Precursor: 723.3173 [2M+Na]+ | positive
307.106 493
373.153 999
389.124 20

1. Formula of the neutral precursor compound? C21H22N2O3
2. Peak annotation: 373.153 C21H22N2NaO3+, 307.106 C16H16N2NaO3+
3. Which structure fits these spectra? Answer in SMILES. O=C(CN1C(=O)C2C3C=CC(C3)C2C1=O)Nc1cccc2c1CCCC2
4. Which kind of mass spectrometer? Bruker timsTOF Pro 2
5. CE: 40 eV
6. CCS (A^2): 258.9
